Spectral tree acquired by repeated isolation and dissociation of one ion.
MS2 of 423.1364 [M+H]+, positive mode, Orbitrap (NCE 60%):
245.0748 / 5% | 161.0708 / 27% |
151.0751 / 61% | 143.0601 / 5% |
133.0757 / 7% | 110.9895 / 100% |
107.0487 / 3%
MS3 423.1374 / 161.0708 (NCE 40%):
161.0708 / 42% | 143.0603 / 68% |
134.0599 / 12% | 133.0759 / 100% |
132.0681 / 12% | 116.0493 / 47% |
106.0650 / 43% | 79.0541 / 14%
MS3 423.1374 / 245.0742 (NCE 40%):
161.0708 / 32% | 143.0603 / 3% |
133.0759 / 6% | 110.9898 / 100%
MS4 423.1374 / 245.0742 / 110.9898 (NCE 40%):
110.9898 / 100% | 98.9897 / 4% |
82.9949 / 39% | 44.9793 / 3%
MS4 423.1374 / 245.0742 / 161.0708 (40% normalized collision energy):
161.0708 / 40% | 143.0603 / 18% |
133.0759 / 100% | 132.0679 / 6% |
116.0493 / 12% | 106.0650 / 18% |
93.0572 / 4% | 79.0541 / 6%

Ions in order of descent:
C23H23N2O4S+, minus C14H14O3S gives C9H9N2O+
C23H23N2O4S+, minus C10H10O3 gives C13H13N2OS+, minus C8H10N2 gives C5H3OS+
C23H23N2O4S+, minus C10H10O3 gives C13H13N2OS+, minus C4H4S gives C9H9N2O+
- State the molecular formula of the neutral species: C23H22N2O4S
- Please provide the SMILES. COc1ccc(CC(=O)Nc2ccc3c(c2)N(C(=O)c2cccs2)CC3)cc1OC
